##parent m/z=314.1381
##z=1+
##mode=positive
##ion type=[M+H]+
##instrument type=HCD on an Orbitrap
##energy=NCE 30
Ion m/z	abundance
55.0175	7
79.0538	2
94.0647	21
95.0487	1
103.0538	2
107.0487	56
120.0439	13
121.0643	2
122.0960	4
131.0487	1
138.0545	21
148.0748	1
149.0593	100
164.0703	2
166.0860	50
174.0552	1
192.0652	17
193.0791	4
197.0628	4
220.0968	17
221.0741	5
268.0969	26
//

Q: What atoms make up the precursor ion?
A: C18H20NO4+
Q: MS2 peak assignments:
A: 268.0969 C16H14NO3+, 220.0968 C12H14NO3+, 192.0652 C10H10NO3+, 166.0860 C9H12NO2+, 149.0593 C9H9O2+, 138.0545 C7H8NO2+, 107.0487 C7H7O+, 94.0647 C6H8N+
Q: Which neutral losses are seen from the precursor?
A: C2H6O (ethanol) to 268.0969
Q: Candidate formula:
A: C18H19NO4
Q: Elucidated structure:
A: CCOC(=O)c1cccc(NC(=O)CCOc2ccccc2)c1
Q: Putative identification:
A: ethyl 3-(3-phenoxypropanoylamino)benzoate
